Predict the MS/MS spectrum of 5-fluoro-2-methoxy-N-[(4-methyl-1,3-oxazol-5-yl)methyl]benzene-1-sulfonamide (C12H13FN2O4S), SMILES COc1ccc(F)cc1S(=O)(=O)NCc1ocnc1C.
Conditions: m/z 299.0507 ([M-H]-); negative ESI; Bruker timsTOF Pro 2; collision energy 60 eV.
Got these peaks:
productMz=111.025 | I=100; productMz=95.030 | I=89; productMz=82.029 | I=73; productMz=125.029 | I=54; productMz=126.012 | I=49; productMz=77.966 | I=32; productMz=63.961 | I=12; productMz=91.018 | I=10; productMz=123.025 | I=8; productMz=98.017 | I=8; productMz=88.019 | I=6; productMz=103.018 | I=5; productMz=134.032 | I=5; productMz=110.018 | I=5; productMz=109.041 | I=4; productMz=79.982 | I=4; productMz=78.973 | I=4; productMz=136.018 | I=3; productMz=120.024 | I=3; productMz=64.971 | I=3
